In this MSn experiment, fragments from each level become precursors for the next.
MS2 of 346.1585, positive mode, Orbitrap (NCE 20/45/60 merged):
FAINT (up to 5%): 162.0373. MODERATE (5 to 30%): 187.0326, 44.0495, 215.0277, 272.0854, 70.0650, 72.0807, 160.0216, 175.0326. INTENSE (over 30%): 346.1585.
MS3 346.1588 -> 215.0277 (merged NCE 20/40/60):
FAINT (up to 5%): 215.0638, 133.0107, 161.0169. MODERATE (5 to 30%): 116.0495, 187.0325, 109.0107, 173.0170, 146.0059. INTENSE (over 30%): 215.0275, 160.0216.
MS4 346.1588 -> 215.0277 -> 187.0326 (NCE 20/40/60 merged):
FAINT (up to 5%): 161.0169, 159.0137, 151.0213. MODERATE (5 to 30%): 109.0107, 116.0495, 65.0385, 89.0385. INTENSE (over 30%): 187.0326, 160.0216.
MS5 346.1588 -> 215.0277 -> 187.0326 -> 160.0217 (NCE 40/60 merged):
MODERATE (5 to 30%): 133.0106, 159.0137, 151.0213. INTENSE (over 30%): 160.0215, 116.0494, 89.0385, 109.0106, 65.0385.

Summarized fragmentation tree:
C18H24N3O2S+ -(C7H17NO)-> C11H7N2OS+ -(CO)-> C10H7N2S+ -(CHN)-> C9H6NS+
Question: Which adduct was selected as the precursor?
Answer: [M+H]+
Question: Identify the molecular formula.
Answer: C18H23N3O2S
Question: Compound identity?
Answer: (Chimeric precursor selection)
Question: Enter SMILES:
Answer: CCCCOCCCN1CC(=O)C(c2nc3ccccc3s2)=C1N
